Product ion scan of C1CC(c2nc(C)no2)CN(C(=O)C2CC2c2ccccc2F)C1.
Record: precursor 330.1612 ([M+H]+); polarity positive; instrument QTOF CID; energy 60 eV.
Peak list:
Major | 145.0456 [C10H6F+]	115.0550	109.0456 [C7H6F+]	135.0612 [C9H8F+]	133.0455 [C9H6F+]
Moderate | 125.0393	139.0874	99.0234 [C8H3+]
Minor | 173.0516	162.0480	163.0554 [C10H8FO+]	82.0653 [C5H8N+]
